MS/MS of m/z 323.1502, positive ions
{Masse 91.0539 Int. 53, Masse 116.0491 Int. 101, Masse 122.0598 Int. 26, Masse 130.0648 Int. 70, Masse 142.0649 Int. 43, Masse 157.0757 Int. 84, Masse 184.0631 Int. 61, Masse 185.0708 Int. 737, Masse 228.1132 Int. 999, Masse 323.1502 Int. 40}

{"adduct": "[M+H]+", "candidate_formulas": "C18H18N4O2 (-0.2 ppm), C15H22ClF3N2 (+1.7 ppm), C13H19ClN8 (+2.5 ppm), C17H22O6 (+4.0 ppm); 21 CHNOPSFCl formulas within 5 ppm", "formula": "C18H18N4O2", "fragments": "228.1132 C13H14N3O+, 185.0708 C11H9N2O+, 116.0491 C8H6N+", "rdbe": "12", "instrument": "Orbitrap ID-X", "collision_energy": "NCE 15/20/30/60 merged"}
